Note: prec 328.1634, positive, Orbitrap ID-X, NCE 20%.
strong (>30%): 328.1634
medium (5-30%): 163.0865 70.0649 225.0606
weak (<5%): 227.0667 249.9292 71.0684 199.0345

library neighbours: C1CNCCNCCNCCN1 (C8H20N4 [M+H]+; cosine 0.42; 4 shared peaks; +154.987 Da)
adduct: [M+Na]+
candidate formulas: C16H23N3O3 (+0.8 ppm), C13H24FN3O4 (-3.0 ppm), C11H24ClN7O (+3.6 ppm), C10H24N7O2P (+4.2 ppm); 7 CHNOPSFCl formulas within 5 ppm
formula: C16H23N3O3
rdbe: 7
